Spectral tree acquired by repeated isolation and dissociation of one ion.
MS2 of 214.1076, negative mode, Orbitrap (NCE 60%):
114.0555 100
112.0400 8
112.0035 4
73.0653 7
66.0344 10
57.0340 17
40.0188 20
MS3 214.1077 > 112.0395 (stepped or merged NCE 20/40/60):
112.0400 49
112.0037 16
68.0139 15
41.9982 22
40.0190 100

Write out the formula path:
C10H16NO4- -(C5H10O2)-> C5H6NO2-
Q: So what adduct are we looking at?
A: [M-H]-
Q: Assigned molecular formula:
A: C10H17NO4
Q: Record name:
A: N-Boc-D-proline
Q: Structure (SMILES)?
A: C(C)(C)(C)OC(=O)N1CCCC1C(=O)O
